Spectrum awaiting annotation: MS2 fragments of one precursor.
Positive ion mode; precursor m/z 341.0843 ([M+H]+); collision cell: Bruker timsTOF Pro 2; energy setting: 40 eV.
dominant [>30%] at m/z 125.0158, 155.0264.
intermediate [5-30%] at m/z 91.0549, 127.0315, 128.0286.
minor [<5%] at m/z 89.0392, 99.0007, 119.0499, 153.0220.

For [M+H]+ the neutral molecule weighs 341.0843 - 1.0073 = 340.0770.
Formula: C14H17ClN4O2S, +2.8 ppm, RDBE 8 (one of 106 candidates at 10 ppm).
Main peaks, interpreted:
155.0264 C8H8ClO+, loss of C6H10N4OS
128.0286 C4H6N3S+, loss of C10H12ClNO2
127.0315 C7H8Cl+, loss of C7H10N4O2S
125.0158 C7H6Cl+, loss of C7H12N4O2S; chlorobenzyl
99.0007 C3H3N2S+, loss of C11H15ClN2O2
91.0549 C7H7+, loss of C7H11ClN4O2S; benzyl/tropylium
89.0392 C7H5+, loss of C7H13ClN4O2S
Rough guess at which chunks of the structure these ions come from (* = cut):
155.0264 *Cc1cc(Cl)ccc1OC
128.0286 *CSc1nc(C)n[nH]1
127.0315 *Cc1cc(Cl)ccc1*
125.0158 *Cc1cc(Cl)ccc1*
Answer: C14H17ClN4O2S, COc1ccc(Cl)cc1CN(C)C(=O)CSc1nc(C)n[nH]1
